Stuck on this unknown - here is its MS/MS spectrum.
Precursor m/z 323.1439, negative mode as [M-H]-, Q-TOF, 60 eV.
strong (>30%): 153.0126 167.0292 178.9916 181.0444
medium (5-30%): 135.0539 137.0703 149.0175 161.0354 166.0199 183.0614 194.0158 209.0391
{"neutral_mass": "324.1508", "fragments": "181.0444 C8H9N2OS-, 167.0292 C7H7N2OS-, 153.0126 C6H5N2OS-", "formula": "C16H24N2O3S", "smiles": "CSc1nc(C)c(CCC(=O)OC2CCCCCC2)c(=O)[nH]1", "name": "cycloheptyl 3-[4-methyl-2-(methylsulfanyl)-6-oxo-1,6-dihydropyrimidin-5-yl]propanoate"}
